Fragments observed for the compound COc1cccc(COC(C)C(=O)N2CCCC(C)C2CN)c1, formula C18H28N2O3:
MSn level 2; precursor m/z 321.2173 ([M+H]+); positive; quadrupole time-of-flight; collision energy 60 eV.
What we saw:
- >30%: 121.0654 / 91.0548 / 77.0386
- 5-30%: 106.0419 / 78.0462 / 65.0390
